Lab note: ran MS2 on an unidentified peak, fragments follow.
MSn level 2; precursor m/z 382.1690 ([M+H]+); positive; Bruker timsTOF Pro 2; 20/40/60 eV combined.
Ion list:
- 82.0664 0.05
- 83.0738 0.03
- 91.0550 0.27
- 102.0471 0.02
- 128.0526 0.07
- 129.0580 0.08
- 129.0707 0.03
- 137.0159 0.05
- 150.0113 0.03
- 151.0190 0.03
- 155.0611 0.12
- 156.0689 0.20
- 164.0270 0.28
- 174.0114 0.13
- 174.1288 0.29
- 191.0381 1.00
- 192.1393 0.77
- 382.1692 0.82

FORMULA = C22H24ClN3O
SMILES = OCC1(c2ccccc2)CCCN(Cc2c[nH]nc2-c2cccc(Cl)c2)C1
NAME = (1-{[3-(3-chlorophenyl)-1H-pyrazol-4-yl]methyl}-3-phenylpiperidin-3-yl)methanol
